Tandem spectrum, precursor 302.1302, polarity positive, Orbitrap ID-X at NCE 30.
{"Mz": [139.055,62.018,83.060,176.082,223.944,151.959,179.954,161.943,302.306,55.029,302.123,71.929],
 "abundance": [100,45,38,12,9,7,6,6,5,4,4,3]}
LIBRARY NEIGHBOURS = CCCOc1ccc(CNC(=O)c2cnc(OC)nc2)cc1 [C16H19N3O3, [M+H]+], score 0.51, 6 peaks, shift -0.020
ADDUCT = [M+H]+
NEUTRAL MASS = 301.1227
CANDIDATE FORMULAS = C10H24ClN3O3S (+0.8 ppm), C16H16FN3O2 (+0.9 ppm), C10H22Cl2FN5 (-2.3 ppm); 17 CHNOPSFCl formulas within 5 ppm
FORMULA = C16H16FN3O2
GROUPS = methoxy, benzene ring, aryl fluoride
SMILES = CCc1noc(-c2cccn2Cc2ccc(OC)c(F)c2)n1
NAME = 3-ETHYL-5-{1-[(3-FLUORO-4-METHOXYPHENYL)METHYL]-1H-PYRROL-2-YL}-1,2,4-OXADIAZOLE
